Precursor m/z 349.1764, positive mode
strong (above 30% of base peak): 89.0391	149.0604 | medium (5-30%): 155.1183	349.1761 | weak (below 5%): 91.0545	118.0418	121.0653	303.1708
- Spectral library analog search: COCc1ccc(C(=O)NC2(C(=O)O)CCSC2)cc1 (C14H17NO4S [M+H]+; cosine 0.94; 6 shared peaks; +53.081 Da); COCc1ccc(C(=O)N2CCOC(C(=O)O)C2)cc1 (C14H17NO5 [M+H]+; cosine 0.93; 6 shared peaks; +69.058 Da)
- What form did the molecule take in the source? [M+H]+
- Which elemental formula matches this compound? C18H24N2O5
- Major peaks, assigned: 155.1183 C8H15N2O+; 149.0604 C9H9O2+; 121.0653 C8H9O+; 89.0391 C7H5+
- Functional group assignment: carboxylic acid, amide, methoxy, tertiary amine, benzene ring, piperazine
- Structure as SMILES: COCc1ccc(C(=O)N2CCN(C3(C(=O)O)CCOC3)CC2)cc1
- Instrument: Bruker timsTOF Pro 2
- Collision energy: 20/40/60 eV combined
- Collision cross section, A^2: 189.8
